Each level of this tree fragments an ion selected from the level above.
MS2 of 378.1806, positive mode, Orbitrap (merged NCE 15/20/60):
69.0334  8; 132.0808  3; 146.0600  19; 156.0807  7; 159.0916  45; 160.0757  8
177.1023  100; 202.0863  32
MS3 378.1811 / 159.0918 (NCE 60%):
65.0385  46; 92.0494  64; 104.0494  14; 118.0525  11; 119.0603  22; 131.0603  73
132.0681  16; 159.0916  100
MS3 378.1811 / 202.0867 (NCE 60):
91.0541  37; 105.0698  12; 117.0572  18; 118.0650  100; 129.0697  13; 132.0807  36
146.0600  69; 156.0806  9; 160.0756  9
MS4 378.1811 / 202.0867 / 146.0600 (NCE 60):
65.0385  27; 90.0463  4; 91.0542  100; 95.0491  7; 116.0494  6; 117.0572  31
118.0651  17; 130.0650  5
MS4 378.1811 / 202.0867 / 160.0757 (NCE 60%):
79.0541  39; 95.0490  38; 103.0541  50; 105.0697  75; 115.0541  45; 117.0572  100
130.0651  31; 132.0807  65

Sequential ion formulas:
C22H24N3O3+, minus C12H13NO3 gives C10H11N2+
C22H24N3O3+, minus C10H12N2O gives C12H12NO2+, minus C3H4O gives C9H8NO+
C22H24N3O3+, minus C10H12N2O gives C12H12NO2+, minus C2H2O gives C10H10NO+
Question: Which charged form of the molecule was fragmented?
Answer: [M+H]+
Question: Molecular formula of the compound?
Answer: C22H23N3O3
Question: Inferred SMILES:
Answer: O=C1Cc2cc(CCCC(=O)Nc3ccccc3N3CCCC3=O)ccc2N1
